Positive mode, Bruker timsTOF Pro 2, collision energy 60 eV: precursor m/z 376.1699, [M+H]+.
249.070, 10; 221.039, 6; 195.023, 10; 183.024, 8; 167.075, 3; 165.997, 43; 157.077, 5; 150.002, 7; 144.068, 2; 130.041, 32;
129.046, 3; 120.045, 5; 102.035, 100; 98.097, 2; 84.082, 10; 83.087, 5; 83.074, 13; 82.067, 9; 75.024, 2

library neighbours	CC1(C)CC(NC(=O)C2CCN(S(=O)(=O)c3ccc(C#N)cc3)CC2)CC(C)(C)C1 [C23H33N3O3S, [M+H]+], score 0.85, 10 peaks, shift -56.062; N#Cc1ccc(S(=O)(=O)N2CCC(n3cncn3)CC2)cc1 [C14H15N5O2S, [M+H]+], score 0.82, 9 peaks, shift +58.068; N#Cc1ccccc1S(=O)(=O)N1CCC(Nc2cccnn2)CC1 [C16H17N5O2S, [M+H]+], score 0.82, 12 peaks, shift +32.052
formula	C19H25N3O3S
precursor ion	C19H26N3O3S+
fragments	165.997 C7H4NO2S+, 102.035 C7H4N+, 83.074 C5H9N+
diagnostic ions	84.082 = tetrahydropyridinium (piperidine type)
smiles	N#Cc1ccccc1S(=O)(=O)N1CCCC(C(=O)NC2CCCCC2)C1
